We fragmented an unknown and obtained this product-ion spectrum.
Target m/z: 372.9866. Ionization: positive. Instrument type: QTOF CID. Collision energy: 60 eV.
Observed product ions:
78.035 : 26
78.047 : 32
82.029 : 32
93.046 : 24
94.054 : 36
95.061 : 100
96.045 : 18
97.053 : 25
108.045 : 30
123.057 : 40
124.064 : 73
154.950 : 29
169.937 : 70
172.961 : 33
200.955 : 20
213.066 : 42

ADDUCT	[M+H]+
FORMULA	C13H13BrN2O4S
GROUPS	methoxy; aniline nitrogen; sulfonamide; benzene ring; pyridine; aryl bromide
SMILES	COc1ccnc(NS(=O)(=O)c2ccc(OC)cc2Br)c1
